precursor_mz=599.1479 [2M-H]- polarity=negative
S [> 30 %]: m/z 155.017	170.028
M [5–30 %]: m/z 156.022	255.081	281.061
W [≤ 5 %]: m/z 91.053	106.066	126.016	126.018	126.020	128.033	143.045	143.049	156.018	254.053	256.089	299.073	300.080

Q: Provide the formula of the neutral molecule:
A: C12H16N2O5S
Q: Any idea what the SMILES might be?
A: Cc1ccc(S(=O)(=O)NC(CCC(N)=O)C(=O)O)cc1
Q: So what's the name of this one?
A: 4-carbamoyl-2-(4-methylbenzenesulfonamido)butanoic acid
Q: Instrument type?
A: Bruker timsTOF Pro 2
Q: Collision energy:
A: 60 eV
Q: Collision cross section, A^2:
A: 221.5
